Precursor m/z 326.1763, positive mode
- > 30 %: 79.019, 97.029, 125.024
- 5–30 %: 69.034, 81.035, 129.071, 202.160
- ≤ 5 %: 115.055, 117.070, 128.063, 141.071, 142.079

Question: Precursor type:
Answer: [M+H]+
Question: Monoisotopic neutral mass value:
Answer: 325.1678
Question: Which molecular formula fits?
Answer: C20H23NO3
Question: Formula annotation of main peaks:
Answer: 125.024 C6H5O3+, 97.029 C5H5O2+, 79.019 C5H3O+
Question: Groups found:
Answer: carboxylic acid; tertiary amine; benzene ring; piperidine; furan
Question: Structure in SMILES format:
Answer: OC(=O)c1ccc(CN2CCC3(CCc4ccccc4C3)CC2)o1
Question: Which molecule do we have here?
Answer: 5-({3,4-dihydro-1H-spiro[naphthalene-2,4'-piperidin]-1'-yl}methyl)furan-2-carboxylic acid
Question: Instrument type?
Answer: Bruker timsTOF Pro 2
Question: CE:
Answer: 60 eV
Question: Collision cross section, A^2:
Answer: 184.0
